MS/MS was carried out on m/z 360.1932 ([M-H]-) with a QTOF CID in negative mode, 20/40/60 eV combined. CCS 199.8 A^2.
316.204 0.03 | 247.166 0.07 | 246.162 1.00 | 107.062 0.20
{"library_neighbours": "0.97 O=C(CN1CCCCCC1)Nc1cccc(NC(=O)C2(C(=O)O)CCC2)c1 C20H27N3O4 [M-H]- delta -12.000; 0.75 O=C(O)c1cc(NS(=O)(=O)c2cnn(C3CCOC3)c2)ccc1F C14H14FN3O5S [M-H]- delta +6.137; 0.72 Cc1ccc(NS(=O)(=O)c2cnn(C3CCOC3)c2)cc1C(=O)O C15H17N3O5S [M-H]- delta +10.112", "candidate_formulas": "C19H33ClFNS (-0.4 ppm), C19H27N3O4 (+0.9 ppm), C19H28ClN5 (-7.9 ppm); 36 CHNOPSFCl formulas within 10 ppm", "formula": "C19H27N3O4", "neutral_losses": "CO2 (carbon dioxide) to 316.204", "smiles": "CC(C)(C(=O)O)C(=O)Nc1cccc(NC(=O)CN2CCCCCC2)c1", "name": "2-({3-[2-(azepan-1-yl)acetamido]phenyl}carbamoyl)-2,2-dimethylacetic acid"}
